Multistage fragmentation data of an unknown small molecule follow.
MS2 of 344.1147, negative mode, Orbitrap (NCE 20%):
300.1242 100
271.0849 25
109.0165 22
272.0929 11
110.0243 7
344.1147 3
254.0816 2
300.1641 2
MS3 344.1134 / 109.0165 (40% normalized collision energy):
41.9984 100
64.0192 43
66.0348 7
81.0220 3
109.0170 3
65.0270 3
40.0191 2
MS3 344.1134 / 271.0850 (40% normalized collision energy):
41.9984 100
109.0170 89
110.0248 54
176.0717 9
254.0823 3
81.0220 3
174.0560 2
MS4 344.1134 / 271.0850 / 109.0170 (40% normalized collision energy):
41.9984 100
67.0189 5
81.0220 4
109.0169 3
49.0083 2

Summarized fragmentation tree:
C18H18NO6-, minus C13H15O4 gives C5H3NO2-
C18H18NO6-, minus C3H5O2 gives C15H13NO4-, minus C10H10O2 gives C5H3NO2-
1. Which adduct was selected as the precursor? [M-H]-
2. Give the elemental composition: C18H19NO6
3. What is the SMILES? O(CC)c1cc2c(cc1CNC(=O)c1ccc(C(=O)O)o1)OC(C)C2
